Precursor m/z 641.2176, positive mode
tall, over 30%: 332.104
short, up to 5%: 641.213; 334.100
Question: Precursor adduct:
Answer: [2M+Na]+
Question: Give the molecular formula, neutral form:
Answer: C14H19N3O3S
Question: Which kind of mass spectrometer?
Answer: Bruker timsTOF Pro 2
Question: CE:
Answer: 20 eV
Question: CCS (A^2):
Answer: 246.6
